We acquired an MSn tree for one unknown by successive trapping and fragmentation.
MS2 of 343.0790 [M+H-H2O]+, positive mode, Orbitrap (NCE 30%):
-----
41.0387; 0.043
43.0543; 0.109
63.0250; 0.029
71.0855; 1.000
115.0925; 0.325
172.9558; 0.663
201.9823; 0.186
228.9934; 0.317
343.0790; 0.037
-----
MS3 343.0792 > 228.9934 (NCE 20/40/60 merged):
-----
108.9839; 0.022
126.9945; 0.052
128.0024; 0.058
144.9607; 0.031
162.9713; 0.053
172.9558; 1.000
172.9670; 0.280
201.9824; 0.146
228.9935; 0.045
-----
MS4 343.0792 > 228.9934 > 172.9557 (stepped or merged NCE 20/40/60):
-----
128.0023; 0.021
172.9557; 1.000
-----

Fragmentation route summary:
C14H18BCl2N2O3+ -(C5H11BO2)-> C9H7Cl2N2O+ -(C2H4N2)-> C7H3Cl2O+
Question: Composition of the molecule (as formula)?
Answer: C14H19BCl2N2O4
Question: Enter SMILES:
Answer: C(CC(C)C)(NC(=O)CNC(=O)c1cc(Cl)ccc1Cl)B(O)O
Question: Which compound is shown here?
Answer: Ixazomib
